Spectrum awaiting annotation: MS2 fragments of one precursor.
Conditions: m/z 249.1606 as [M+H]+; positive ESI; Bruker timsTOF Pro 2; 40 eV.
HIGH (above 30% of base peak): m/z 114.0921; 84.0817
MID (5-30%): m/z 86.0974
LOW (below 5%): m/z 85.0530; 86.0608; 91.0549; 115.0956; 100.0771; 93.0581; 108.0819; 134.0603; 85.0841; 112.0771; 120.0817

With [M+H]+ as the ion type, we get M = 249.1606 - 1.0073 = 248.1533.
My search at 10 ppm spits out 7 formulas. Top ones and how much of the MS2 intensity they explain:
C11H21FN2O3 -1.2 ppm, 98%
C14H20N2O2 +3.4 ppm, 98%
C7H17FN8O +9.6 ppm, 98%
Coverage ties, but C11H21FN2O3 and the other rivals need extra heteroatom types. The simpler C14H20N2O2 is right (+3.4 ppm; RDBE 6).
Product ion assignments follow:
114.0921 C6H12NO+, loss of C8H9NO
86.0974 C5H12N+, loss of C9H9NO2
86.0608 C4H8NO+, loss of C10H13NO
85.0530 C4H7NO+, loss of C10H14NO
84.0817 C5H10N+, loss of C9H11NO2
Assign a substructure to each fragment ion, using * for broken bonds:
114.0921 *C1CN(CC)CCO1
86.0974 *CCN(C*)CC
85.0530 *C1CN(*)CCO1
84.0817 *CCN(C*)CC
Identified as CCN1CCOC(C(=O)Nc2cccc(C)c2)C1 (molecular formula C14H20N2O2).
